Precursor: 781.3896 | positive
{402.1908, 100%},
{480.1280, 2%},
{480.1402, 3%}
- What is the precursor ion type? [2M+Na]+
- Formula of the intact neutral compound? C21H25N5O2
- MS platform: Bruker timsTOF Pro 2
- Energy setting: 20 eV
- CCS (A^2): 270.9
